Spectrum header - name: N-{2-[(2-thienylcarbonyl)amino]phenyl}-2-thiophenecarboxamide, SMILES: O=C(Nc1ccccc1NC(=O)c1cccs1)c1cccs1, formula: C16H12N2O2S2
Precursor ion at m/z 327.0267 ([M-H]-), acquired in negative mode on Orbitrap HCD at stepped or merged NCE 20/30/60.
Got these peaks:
56.980 / 2;
82.995 / 100 [C4H3S-];
199.033 / 11 [C11H7N2S-];
243.023 / 84 [C12H7N2O2S-];
327.026 / 68 [C16H11N2O2S2-]
